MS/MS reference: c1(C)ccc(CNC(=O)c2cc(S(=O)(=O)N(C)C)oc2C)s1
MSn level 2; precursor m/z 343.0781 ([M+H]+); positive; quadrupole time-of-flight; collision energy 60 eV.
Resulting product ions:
Intense (>30%):
111.0271
Moderate (5-30%):
67.0544	77.0387	78.0464	82.0653	96.0828	124.0771
Faint (<5%):
109.0532	113.0230
CCS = 183.5
